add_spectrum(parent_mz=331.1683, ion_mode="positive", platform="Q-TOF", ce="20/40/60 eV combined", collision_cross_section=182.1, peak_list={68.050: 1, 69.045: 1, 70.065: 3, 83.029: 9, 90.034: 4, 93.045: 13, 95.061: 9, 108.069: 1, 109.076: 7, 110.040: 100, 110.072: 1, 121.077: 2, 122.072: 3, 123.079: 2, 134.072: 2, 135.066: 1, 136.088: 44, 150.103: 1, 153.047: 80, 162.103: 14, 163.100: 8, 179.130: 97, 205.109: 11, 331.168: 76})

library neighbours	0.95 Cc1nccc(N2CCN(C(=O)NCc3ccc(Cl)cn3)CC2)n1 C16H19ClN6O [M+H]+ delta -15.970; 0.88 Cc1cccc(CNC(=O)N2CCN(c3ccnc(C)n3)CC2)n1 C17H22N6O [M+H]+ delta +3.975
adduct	[M+H]+
formula	C16H19FN6O
rdbe	10
smiles	Cc1nccc(N2CCN(C(=O)NCc3ncccc3F)CC2)n1
